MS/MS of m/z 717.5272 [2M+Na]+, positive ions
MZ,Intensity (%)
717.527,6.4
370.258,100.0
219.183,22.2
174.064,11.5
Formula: C19H33N5O
Fragments: 370.258 C19H33N5NaO+, 219.183 C12H24N2Na+, 174.064 C7H9N3NaO+
Name: 4-(cyclohexylmethyl)-N-[1-(1-methyl-1H-pyrazol-3-yl)ethyl]-1,4-diazepane-1-carboxamide
Smiles: CC(NC(=O)N1CCCN(CC2CCCCC2)CC1)c1ccn(C)n1
Instrument: Bruker timsTOF Pro 2
Collision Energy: 20/40/60 eV combined
Ccs: 272.5
